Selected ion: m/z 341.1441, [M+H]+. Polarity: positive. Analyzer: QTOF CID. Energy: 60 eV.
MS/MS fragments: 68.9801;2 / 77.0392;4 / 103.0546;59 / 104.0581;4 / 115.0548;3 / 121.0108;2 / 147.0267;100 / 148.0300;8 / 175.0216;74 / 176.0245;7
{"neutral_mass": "340.1358", "precursor_ion": "C18H21N4OS+", "fragments": "175.0216 C10H7OS+; 147.0267 C9H7S+; 77.0392 C6H5+", "diagnostic_ions": "77.0392 = phenyl", "formula": "C18H20N4OS", "rdbe": "11", "groups": "amide; benzene ring; piperidine; thiophene", "name": "1-(5-methyl-1-benzothiophene-2-carbonyl)-3-[(1H-1,2,4-triazol-1-yl)methyl]piperidine", "smiles": "c1(C(=O)N2CCCC(Cn3cncn3)C2)cc2cc(C)ccc2s1"}
